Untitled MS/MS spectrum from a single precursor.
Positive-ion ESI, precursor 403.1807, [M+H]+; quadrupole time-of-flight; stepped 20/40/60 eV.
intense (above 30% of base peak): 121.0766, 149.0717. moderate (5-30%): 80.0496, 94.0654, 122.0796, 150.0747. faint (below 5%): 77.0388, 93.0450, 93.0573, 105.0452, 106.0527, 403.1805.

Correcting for [M+H]+, the parent compound comes out at 403.1807 - 1.0073 = 402.1734 Da.
We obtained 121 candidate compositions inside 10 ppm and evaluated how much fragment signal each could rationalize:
C15H21F3N8O2 -1.3 ppm, 100%
C20H26N4O3S +2.1 ppm, 100%
C12H22N10O6 +2.6 ppm, 100%
Fragment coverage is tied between C20H26N4O3S and C12H22N10O6; the assignment is C20H26N4O3S (+2.1 ppm, RDBE 10).
Can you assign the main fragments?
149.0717 C8H9N2O+, loss of C12H18N2O2S
121.0766 C7H9N2+, loss of C13H18N2O3S
105.0452 C6H5N2+, loss of C14H22N2O3S
80.0496 C5H6N+, loss of C15H21N3O3S
Fragment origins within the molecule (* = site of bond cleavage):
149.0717 *C(=O)c1cnn(C)c1C1CC1
121.0766 *c1cnn(C)c1C1CC1
105.0452 *c1cnn(*)c1C1CC1
The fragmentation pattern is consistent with C1CN(C(=O)c2cnn(C)c2C2CC2)CCN1S(=O)(=O)c1cc(C)ccc1C, formula C20H26N4O3S.
